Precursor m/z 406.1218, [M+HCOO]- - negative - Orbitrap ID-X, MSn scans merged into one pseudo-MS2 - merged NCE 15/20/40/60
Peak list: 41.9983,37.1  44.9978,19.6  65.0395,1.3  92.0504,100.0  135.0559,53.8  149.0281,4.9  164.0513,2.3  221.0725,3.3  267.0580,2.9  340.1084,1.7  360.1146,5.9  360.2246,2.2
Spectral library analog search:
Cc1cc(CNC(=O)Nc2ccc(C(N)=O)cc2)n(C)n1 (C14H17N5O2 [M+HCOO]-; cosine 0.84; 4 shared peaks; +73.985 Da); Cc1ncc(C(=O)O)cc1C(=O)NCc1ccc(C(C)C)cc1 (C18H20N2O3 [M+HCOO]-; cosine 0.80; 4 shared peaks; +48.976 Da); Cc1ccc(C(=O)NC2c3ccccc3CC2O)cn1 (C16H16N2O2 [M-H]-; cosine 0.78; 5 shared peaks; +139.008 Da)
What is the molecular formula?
C18H17F2N3O3
Fragmentation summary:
135.0559 C7H7N2O-, 92.0504 C6H6N-, 41.9983 CNO-
Which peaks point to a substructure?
41.9983 = cyanate
Structure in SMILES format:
c1c(OC)cc(F)c(C2CNC(=O)C2NC(=O)Nc2ccccc2)c1F
